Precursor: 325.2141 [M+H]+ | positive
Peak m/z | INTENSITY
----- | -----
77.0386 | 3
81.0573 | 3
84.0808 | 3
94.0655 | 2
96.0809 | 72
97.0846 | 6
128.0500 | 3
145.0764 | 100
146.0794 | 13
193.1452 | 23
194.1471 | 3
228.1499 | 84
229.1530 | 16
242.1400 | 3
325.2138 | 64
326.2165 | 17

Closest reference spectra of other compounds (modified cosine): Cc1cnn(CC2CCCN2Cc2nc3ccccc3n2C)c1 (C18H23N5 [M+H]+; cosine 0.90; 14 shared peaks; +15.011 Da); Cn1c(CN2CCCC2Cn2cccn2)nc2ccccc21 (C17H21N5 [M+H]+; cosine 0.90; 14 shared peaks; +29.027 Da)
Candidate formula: C18H24N6
Which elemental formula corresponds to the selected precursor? C18H25N6+
In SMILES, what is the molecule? Cc1nc(C)n(CC2CCCN2Cc2nc3ccccc3n2C)n1
Instrument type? Bruker timsTOF Pro 2
CE: stepped 20/40/60 eV
Collision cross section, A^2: 175.8
